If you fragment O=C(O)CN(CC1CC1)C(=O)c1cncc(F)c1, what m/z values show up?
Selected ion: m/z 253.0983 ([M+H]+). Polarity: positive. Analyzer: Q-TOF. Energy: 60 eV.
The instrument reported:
97.033 (999)(C5H4FN+) 98.040 (770)(C5H5FN+) 96.025 (382)(C5H3FN+) 126.035 (171)(C6H5FNO+) 153.046 (159)(C7H6FN2O+) 135.036 (157)(C7H4FN2+) 125.052 (130)(C6H6FN2+) 78.034 (109)(C5H4N+) 71.029 (85) 76.018 (68)(C5H2N+) 83.030 (68) 110.040 (67) 70.022 (65) 108.024 (63)(C6H3FN+) 105.045 (62) 74.040 (59)
Ion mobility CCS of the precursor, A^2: 158.7
